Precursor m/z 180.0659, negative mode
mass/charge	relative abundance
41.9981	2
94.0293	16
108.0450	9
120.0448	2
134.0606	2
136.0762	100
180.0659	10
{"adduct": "[M-H]-", "neutral_mass": "181.0739", "formula": "C9H11NO3", "precursor_ion": "C9H10NO3-", "smiles": "CC(C)c1ccc(C(=O)O)c(=O)[nH]1", "instrument": "Orbitrap ID-X", "collision_energy": "NCE 30"}
